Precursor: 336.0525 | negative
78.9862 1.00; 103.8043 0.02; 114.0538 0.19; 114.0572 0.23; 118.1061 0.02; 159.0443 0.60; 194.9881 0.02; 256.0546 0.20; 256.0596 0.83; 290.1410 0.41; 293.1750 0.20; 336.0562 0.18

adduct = [M-H]-
formula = C13H14F3NO4S
fragments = 256.0596 C12H9F3NO2-, 114.0572 C5H8NO2-, 78.9862 CH3O2S-
smiles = O=C(Cc1ccc(C(F)(F)F)cc1)NC1CS(=O)(=O)CC1O
instrument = Bruker timsTOF Pro 2
collision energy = stepped 20/40/60 eV
ccs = 181.2
